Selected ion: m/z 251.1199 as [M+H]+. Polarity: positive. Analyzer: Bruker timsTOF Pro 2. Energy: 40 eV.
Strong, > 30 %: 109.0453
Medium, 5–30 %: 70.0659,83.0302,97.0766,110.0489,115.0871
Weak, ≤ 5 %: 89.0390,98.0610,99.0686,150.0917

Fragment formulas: 115.0871 C5H11N2O+, 109.0453 C7H6F+, 98.0610 C5H8NO+, 97.0766 C5H9N2+, 70.0659 C4H8N+
Can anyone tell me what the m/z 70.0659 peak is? C4H8N+
Which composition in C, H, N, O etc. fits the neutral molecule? C13H15FN2O2
Functional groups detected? amide; lactam; benzene ring; aryl fluoride
What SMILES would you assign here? O=C(Cc1cccc(F)c1)NC1CCCNC1=O
